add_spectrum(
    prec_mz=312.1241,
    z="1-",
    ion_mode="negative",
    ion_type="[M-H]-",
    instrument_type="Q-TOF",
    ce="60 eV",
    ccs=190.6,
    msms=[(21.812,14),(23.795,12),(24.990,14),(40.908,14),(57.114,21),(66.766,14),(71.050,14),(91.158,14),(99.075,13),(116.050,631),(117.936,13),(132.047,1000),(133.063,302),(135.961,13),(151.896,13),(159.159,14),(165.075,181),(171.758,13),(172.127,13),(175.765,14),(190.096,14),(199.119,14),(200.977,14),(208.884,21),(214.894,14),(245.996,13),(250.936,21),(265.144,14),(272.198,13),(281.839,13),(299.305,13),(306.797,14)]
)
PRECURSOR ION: C18H18NO4-
FORMULA: C18H19NO4
SMILES: c1cccc(C(OC)C(=O)NCCc2cccc(C(=O)O)c2)c1
